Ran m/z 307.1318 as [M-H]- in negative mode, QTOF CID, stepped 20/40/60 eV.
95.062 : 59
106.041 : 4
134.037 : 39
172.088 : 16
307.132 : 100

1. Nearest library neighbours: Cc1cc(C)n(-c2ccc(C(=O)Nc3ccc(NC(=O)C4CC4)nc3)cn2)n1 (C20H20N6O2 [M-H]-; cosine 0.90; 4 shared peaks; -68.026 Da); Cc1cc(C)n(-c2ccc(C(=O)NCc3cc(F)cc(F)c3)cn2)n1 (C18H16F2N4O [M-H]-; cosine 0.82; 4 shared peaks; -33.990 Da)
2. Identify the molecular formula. C16H16N6O
3. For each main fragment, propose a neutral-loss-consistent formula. 172.088 C10H10N3-, 134.037 C6H4N3O-, 95.062 C5H7N2-
4. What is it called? N-(6-aminopyridin-3-yl)-6-(3,5-dimethyl-1H-pyrazol-1-yl)pyridine-3-carboxamide
5. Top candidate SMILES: Cc1cc(C)n(-c2ccc(C(=O)Nc3ccc(N)nc3)cn2)n1
